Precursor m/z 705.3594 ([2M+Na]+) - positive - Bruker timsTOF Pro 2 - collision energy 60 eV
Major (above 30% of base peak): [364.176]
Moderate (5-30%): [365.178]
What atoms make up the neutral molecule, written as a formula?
C18H23N5O2
Deduce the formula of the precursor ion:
C36H46N10NaO4+
Q: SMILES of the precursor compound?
c1(-c2nnc3n2CCN(C(=O)C2CC(OC)CN2C)C3)ccccc1
